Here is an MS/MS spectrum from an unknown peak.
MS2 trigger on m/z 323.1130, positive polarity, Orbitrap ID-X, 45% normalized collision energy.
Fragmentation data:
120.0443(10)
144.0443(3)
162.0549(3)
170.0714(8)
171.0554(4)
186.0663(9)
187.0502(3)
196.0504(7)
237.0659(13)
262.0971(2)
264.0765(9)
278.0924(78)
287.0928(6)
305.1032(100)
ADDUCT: [M+H]+
NEUTRAL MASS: 322.1066
PRECURSOR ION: C17H15N4O3+
FRAGMENTS: 305.1032 C17H13N4O2+; 287.0928 C17H11N4O+; 196.0504 C11H6N3O+; 186.0663 C10H8N3O+; 171.0554 C10H7N2O+; 170.0714 C10H8N3+; 120.0443 C7H6NO+
NEUTRAL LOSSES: H2O (water) to 305.1032; H4O2 (two waters) to 287.0928
FORMULA: C17H14N4O3
RDBE: 13
GROUPS: carboxylic acid; phenol; aniline nitrogen; benzene ring; pyrimidine
SMILES: O=C(O)c1ccccc1Nc1ccnc(Nc2cccc(O)c2)n1
NAME: 4-anilinopyrimidine 8c
